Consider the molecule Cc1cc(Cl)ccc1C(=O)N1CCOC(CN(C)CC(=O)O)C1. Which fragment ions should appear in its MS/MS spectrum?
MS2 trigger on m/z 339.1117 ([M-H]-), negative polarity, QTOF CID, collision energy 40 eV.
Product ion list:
```
86.024 = 37 [C3H4NO2-]
88.041 = 9 [C3H6NO2-]
125.017 = 100 [C7H6Cl-]
169.005 = 26
178.991 = 7 [C9H4ClO2-]
182.038 = 6 [C9H9ClNO-]
210.033 = 39 [C10H9ClNO2-]
212.048 = 88 [C10H11ClNO2-]
```
